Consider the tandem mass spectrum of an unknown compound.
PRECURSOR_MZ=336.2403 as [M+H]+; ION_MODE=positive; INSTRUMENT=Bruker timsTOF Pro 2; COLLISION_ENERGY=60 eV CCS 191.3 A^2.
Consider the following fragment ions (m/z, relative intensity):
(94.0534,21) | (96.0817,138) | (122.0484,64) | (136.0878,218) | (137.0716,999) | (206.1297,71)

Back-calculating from [M+H]+, 336.2403 - 1.0073 yields a neutral mass of 335.2330 Da.
Q: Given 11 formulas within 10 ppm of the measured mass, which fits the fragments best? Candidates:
C14H30FN5O3 -0.7 ppm, 100%
C17H29N5O2 +2.7 ppm, 100%
C12H30ClN9 +5.2 ppm, 84%
Tied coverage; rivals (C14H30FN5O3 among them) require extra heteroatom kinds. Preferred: C17H29N5O2, +2.7 ppm, RDBE 6.
With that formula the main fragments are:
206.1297 C11H16N3O+, loss of C6H14N2O
137.0716 C7H9N2O+, loss of C10H21N3O
136.0878 C7H10N3+, loss of C10H20N2O2
96.0817 C6H10N+, loss of C11H20N4O2
Fragmentation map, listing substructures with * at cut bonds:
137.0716 *C(=O)c1cc(C(C)C)[nH]n1
96.0817 *CN1CCC(*)CC1
Note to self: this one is CCCNC(=O)CN1CCC(NC(=O)c2cc(C(C)C)[nH]n2)CC1, C17H29N5O2.
